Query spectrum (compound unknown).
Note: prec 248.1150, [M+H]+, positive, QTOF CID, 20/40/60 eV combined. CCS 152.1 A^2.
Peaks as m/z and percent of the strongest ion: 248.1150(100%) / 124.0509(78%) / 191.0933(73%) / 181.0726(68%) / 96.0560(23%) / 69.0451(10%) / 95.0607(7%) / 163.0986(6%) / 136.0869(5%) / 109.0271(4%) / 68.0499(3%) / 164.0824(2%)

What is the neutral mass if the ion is [M+H]+? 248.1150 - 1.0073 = 247.1077 Da.
Taking C11H13N5O2 from the 10 candidates at 10 ppm (+3.2 ppm error, RDBE 8).
Formulas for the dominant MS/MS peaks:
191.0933 C9H11N4O+, loss of C2H3NO
181.0726 C7H9N4O2+, loss of C4H5N
163.0986 C8H11N4+, loss of C3H3NO2
Portions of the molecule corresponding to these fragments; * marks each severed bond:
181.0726 *n1cnc2c1c(=O)n(C)c(=O)n2C
Taken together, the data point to Cn1c(=O)c2c(ncn2CCCC#N)n(C)c1=O (C11H13N5O2).
